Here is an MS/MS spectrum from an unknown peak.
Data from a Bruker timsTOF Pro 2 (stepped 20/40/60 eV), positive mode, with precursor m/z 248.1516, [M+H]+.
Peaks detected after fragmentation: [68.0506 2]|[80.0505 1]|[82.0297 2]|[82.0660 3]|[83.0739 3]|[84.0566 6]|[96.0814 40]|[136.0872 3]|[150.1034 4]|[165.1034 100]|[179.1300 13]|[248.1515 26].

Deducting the [M+H]+ adduct from the precursor gives 248.1516 - 1.0073 = 247.1443 Da.
Mass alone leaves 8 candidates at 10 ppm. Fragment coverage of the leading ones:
C9H18FN5O2 -0.5 ppm, 99%
C10H22N3O2P -2.6 ppm, 96%
C12H17N5O +4.1 ppm, 100%
Of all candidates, C12H17N5O explains the product ions best (+4.1 ppm, RDBE 7).
The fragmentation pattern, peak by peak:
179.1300 C9H15N4+, loss of C3H3NO
165.1034 C9H13N2O+, loss of C3H5N3
150.1034 C8H12N3+, loss of C4H6N2O
96.0814 C6H10N+, loss of C6H8N4O
84.0566 C3H6N3+, loss of C9H12N2O
These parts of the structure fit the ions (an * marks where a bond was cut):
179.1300 *CN1CCCCC1c1n[nH]c(C)n1
165.1034 *C1CCCCN1Cc1ccon1
150.1034 *CCCCC(*)c1n[nH]c(C)n1
96.0814 *CN1CCCCC1*
We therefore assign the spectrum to Cc1nc(C2CCCCN2Cc2ccon2)n[nH]1, a compound of formula C12H17N5O.
